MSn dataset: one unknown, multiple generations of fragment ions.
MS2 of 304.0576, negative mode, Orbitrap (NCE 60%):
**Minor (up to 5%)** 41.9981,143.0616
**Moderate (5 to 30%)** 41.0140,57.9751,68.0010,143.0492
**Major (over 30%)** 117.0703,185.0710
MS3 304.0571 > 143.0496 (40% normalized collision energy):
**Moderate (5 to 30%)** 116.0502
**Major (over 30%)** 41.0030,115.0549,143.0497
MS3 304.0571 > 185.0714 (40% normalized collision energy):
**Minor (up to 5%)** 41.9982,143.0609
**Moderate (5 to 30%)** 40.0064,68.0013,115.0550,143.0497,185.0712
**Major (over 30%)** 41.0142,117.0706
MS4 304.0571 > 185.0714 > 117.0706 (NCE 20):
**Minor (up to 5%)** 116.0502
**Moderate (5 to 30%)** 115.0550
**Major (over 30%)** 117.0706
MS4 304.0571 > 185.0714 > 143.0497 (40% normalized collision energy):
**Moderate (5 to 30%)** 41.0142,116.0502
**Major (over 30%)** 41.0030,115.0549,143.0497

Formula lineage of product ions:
C14H14N3OS2- -(C4H7N3S2)-> C10H7O-
What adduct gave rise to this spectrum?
[M-H]-
What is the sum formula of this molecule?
C14H15N3OS2
Structure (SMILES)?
CCSc1nnc(NC(=O)C2CC2c2ccccc2)s1
